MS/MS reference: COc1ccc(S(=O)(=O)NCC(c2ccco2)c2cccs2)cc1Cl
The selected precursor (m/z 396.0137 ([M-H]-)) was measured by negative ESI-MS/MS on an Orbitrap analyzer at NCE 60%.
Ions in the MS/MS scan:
intense, over 30%: [135.0266]
moderate, 5 to 30%: [163.0214 106.9954 56.9798 133.0109 82.9954]
faint, up to 5%: [89.0391 101.0390]
